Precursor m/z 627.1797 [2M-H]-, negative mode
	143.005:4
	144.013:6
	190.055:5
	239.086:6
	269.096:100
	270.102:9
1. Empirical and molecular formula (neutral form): C13H18N2O5S
2. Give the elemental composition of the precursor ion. C26H35N4O10S2-
3. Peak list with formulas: 269.096 C12H17N2O3S-, 239.086 C11H15N2O2S-, 190.055 C7H12NO3S-, 144.013 C5H6NO2S-
4. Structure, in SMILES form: Cn1cc(S(=O)(=O)N2CCC3(CCOC3)C2)cc1C(=O)O
5. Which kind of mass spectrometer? Bruker timsTOF Pro 2
6. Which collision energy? 60 eV
7. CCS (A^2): 233.7
